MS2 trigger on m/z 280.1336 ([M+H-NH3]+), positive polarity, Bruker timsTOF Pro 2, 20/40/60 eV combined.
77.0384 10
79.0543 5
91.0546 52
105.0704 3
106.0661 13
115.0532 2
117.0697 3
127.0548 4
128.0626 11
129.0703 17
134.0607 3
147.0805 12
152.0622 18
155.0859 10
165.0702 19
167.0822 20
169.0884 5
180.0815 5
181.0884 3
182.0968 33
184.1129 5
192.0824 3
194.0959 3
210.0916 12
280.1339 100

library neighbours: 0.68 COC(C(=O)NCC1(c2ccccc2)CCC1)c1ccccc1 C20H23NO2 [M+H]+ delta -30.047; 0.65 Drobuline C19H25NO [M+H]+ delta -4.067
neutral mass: 296.1525
formula: C18H20N2O2
fragments: 147.0805 C10H11O+; 129.0703 C10H9+; 128.0626 C10H8+; 127.0548 C10H7+; 106.0661 C7H8N+; 91.0546 C7H7+; 79.0543 C6H7+; 77.0384 C6H5+
smiles: Cc1ccc(NC(=O)CCCc2ccccc2)cc1C(N)=O
